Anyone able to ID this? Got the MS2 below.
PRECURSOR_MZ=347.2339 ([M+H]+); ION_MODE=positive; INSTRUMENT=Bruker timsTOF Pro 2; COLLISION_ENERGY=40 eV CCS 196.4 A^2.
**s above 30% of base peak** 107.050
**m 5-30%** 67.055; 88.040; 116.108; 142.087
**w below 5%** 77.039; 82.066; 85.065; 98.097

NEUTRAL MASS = 346.2256
PRECURSOR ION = C20H31N2O3+
FRAGMENTS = 142.087 C7H12NO2+; 116.108 C6H14NO+; 107.050 C7H7O+; 98.097 C6H12N+; 67.055 C5H7+
DIAGNOSTIC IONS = 107.050 = hydroxybenzyl; 77.039 = phenyl
FORMULA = C20H30N2O3
RDBE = 7
GROUPS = alcohol; urea; benzene ring
SMILES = C1C(O)CC1CN(C)C(=O)NCc1ccc(OC2CCCCC2)cc1
